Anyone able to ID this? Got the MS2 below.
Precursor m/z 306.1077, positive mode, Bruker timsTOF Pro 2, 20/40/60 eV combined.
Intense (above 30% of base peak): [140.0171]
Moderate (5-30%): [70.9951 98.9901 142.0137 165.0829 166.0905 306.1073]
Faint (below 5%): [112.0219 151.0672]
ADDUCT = [M+H]+
FORMULA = C15H16FN3OS
SMILES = Cc1nc(C(=O)N2CCN(C)c3ccc(F)cc32)c(C)s1
